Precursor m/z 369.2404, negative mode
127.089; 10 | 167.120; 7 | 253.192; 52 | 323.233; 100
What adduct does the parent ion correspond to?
[M+HCOO]-
Uncharged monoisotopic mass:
324.2413
Formulas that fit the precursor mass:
C15H33FN2O4 (-0.7 ppm), C18H32N2O3 (+2.8 ppm), C16H34F2N2S (+3.5 ppm), C16H29FN6 (-4.9 ppm), C18H35ClF2 (+8.2 ppm); 12 CHNOPSFCl formulas within 10 ppm
Molecular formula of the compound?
C18H32N2O3
What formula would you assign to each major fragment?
323.233 C18H31N2O3-; 253.192 C14H25N2O2-; 167.120 C9H15N2O-; 127.089 C6H11N2O-
SMILES:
CCCC(=O)N1CCCC(C(=O)NC(CC)C2CCOCC2)C1
Which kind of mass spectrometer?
Bruker timsTOF Pro 2
Which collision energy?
stepped 20/40/60 eV
CCS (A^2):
192.7
